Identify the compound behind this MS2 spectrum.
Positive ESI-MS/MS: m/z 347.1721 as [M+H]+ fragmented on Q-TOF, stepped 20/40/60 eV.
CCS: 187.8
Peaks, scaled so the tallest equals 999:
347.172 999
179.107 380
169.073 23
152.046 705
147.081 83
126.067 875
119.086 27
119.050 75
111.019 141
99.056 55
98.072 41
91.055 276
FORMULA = C17H22N4O4
SMILES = c1(OCC)ccc(C(COC)NC(=O)Nc2cncnc2OC)cc1
